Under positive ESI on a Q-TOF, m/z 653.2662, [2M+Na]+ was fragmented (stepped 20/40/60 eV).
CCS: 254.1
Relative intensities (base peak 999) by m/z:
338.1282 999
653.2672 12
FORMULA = C17H18FN3O2
RDBE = 10
